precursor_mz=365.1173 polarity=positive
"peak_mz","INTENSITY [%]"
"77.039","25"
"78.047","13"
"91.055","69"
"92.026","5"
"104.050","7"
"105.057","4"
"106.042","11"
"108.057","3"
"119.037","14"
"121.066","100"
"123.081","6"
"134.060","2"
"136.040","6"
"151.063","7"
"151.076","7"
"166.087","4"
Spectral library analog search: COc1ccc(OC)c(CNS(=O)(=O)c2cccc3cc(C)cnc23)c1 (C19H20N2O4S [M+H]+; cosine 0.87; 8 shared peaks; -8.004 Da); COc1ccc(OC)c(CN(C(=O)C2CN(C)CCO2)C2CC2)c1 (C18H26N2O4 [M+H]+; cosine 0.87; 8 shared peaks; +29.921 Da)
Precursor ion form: [M+H]+
Uncharged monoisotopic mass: 364.1093
Which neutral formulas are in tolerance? C17H20N2O5S (+2.0 ppm), C15H17FN6O2S (-4.8 ppm), C16H23Cl2FN2O2 (-5.6 ppm), C9H19ClF2N6O5 (+7.3 ppm); 124 CHNOPSFCl formulas within 10 ppm
Top-ranked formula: C17H20N2O5S
Anyone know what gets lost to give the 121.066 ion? C9H12N2O4S
Proposed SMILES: O=S(C)(=O)Nc1ccccc1C(=O)NCc1cc(OC)ccc1OC
Which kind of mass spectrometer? Bruker timsTOF Pro 2
Energy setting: 60 eV
CCS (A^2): 179.3
